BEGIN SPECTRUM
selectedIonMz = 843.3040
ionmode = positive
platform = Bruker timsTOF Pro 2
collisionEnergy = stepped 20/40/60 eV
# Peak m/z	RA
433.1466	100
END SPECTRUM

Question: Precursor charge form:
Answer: [2M+Na]+
Question: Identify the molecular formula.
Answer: C19H21F3N4O3
